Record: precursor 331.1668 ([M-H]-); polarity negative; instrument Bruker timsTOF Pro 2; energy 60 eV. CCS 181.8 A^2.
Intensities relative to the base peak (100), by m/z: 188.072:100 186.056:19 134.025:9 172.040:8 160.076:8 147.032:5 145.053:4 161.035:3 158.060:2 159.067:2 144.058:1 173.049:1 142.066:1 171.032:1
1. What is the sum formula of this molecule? C18H24N2O4
2. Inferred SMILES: CC(C)C(NC(=O)CCC1CCCO1)c1ccc2[nH]c(=O)oc2c1
